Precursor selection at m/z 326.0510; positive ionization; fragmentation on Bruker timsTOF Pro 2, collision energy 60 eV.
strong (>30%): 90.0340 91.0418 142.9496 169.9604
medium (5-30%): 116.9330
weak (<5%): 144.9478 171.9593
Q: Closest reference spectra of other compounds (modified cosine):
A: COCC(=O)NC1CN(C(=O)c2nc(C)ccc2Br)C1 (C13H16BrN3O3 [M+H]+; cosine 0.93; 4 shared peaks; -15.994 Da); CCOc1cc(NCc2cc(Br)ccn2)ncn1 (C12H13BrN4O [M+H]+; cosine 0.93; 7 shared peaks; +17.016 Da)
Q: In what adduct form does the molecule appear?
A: [M+H]+
Q: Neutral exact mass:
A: 325.0426
Q: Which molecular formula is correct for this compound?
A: C13H16BrN3O2
Q: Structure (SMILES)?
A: C1CC(N(CC)C(=O)c2nc(C)ccc2Br)C(=O)N1
